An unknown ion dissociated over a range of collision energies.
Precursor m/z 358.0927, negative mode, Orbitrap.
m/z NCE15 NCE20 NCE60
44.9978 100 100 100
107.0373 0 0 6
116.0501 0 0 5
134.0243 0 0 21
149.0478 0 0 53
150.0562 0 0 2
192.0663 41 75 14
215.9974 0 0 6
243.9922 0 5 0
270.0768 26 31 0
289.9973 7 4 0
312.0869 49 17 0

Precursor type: [M+HCOO]-
Assign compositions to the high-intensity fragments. 312.0869 C17H14NO5-; 270.0768 C15H12NO4-; 192.0663 C10H10NO3-; 149.0478 C8H7NO2-; 134.0243 C7H4NO2-; 44.9978 CHO2-
Which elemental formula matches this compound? C17H15NO5
Report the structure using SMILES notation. CC1(Oc2ccc(NC(C)=O)cc2)OC(=O)c2ccccc2O1
State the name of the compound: Parcetasal
